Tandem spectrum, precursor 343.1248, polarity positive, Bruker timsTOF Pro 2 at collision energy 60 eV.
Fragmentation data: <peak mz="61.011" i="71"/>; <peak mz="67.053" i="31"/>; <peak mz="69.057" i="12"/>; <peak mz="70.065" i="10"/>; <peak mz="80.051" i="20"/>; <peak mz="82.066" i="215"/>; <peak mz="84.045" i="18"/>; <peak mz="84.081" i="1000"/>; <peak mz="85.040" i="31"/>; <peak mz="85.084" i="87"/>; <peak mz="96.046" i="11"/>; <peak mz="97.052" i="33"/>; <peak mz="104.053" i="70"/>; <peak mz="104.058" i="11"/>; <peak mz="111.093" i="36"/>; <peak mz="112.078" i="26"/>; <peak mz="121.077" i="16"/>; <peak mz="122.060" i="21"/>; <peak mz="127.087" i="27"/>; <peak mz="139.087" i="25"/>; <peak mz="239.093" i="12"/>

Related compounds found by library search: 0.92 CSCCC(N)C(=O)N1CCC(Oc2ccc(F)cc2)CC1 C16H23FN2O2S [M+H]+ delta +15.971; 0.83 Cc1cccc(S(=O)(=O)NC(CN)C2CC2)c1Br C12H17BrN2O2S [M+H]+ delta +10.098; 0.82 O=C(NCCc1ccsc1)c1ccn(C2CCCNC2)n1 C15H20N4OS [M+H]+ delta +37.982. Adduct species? [M+H]+. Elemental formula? C16H23ClN2O2S. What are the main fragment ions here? 111.093 C6H11N2+; 104.053 C4H10NS+; 97.052 C5H7NO+; 85.040 C3H5N2O+; 84.081 C5H10N+; 82.066 C5H8N+; 67.053 C5H7+; 61.011 C2H5S+. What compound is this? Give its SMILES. CSCCC(N)C(=O)N1CCC(Oc2ccccc2Cl)CC1.
